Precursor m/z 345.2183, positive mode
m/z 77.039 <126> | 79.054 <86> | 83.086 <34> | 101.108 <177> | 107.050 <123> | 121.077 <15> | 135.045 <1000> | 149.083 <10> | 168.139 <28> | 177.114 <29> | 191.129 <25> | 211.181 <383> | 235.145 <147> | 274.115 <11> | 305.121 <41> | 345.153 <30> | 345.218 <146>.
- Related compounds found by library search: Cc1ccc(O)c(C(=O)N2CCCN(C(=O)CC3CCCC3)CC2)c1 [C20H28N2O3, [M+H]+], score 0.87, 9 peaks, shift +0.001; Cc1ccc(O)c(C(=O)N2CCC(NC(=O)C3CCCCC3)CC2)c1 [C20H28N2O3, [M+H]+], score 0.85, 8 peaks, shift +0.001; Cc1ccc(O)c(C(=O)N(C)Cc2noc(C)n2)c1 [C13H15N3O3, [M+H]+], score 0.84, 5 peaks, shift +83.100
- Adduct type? [M+H]+
- Candidate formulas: C20H28N2O3 (+3.0 ppm), C17H32N2O3S (-6.8 ppm), C25H28O (-8.7 ppm); 26 CHNOPSFCl formulas within 10 ppm
- Proposed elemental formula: C20H28N2O3
- Which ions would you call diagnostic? 77.039 = phenyl
- Elucidated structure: Cc1cc(C(=O)N2CCCN(C(=O)CC3CCCC3)CC2)ccc1O
- MS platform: Bruker timsTOF Pro 2
- Collision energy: 20/40/60 eV combined
- Collision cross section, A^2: 185.4
